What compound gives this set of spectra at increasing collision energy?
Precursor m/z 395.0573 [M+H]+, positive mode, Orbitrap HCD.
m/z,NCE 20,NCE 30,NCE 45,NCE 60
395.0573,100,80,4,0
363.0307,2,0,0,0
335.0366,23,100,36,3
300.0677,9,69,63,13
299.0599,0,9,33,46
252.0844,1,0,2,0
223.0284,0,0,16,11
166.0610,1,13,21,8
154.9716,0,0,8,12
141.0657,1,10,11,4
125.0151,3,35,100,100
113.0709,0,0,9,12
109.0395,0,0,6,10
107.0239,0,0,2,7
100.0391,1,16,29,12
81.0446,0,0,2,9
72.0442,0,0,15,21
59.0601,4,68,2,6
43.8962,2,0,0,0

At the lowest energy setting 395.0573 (C16H16ClN4O4S+) is the base peak; at the highest, 125.0151 (C7H6Cl+) is.
Fragments: 335.0366 C14H12ClN4O2S+, 299.0599 C14H11N4O2S+, 223.0284 C8H7N4O2S+, 125.0151 C7H6Cl+
Formula: C16H15ClN4O4S
Smiles: COC(=O)Cn1c(Sc2cccc(Cl)c2)nc2c(=O)n(C)c(=O)n(C)c21
